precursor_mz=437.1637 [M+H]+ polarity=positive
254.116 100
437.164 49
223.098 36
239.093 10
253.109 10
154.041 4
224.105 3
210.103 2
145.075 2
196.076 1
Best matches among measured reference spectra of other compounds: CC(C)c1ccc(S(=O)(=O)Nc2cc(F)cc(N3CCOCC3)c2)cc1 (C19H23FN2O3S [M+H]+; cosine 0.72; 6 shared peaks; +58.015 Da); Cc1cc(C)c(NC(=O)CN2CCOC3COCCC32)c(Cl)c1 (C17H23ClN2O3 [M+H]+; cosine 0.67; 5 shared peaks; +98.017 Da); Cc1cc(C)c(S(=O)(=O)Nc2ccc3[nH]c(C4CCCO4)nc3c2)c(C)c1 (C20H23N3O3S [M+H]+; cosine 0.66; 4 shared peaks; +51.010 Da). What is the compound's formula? C23H24N4O3S. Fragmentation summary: 253.109 C14H13N4O+, 239.093 C13H11N4O+, 223.098 C13H11N4+. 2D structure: COc1ccc2nc(-c3ccc(C)c(NS(=O)(=O)c4cc(C)c(C)cc4C)c3)cn2n1. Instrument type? Orbitrap ID-X. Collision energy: stepped or merged NCE 20/45/60.
